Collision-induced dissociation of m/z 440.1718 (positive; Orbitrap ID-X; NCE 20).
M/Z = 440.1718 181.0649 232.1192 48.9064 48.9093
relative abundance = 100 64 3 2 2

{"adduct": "[M+H]+", "neutral_mass": "439.1644", "formula": "C25H21N5O3", "smiles": "Cc1cc(NC(=O)C2c3ccccc3Oc3ccccc32)n(-c2nc(=O)c3c([nH]2)CCC3)n1"}
